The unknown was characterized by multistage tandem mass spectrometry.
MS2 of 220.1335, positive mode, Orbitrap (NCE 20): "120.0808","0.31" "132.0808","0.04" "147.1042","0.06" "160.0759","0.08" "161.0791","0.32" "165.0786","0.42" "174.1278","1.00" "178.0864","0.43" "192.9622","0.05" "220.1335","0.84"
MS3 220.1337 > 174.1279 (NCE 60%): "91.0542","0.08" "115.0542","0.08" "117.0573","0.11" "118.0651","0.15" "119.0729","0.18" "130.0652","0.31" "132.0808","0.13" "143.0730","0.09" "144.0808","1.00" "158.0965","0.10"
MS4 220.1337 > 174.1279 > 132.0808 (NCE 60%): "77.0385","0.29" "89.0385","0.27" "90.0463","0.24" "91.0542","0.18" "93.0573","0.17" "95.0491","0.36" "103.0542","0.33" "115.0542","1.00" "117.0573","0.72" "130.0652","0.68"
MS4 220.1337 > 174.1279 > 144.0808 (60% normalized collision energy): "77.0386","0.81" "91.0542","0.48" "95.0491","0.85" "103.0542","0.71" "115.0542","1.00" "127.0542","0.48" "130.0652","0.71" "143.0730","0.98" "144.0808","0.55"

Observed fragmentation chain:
C13H18NO2+ -(CH2O2)-> C12H16N+ -(C3H6)-> C9H10N+
C13H18NO2+ -(CH2O2)-> C12H16N+ -(C2H6)-> C10H10N+
PRECURSOR_TYPE:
[M+H]+
Molecular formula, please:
C13H17NO2
Chemical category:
Phenylpropanoic acids
Give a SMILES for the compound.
C=C(C)CNc1ccc(C(C)C(=O)O)cc1
Proposed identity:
alminoprofen
